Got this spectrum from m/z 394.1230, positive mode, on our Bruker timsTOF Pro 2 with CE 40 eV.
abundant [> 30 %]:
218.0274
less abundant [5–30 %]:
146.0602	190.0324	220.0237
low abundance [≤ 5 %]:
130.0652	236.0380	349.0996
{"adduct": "[M+H]+", "formula": "C21H19N3O3S", "smiles": "COc1ccc(-c2nc(C(=O)N3Cc4ccccc4CC3C(N)=O)cs2)cc1", "name": "2-[2-(4-methoxyphenyl)-1,3-thiazole-4-carbonyl]-1,2,3,4-tetrahydroisoquinoline-3-carboxamide"}
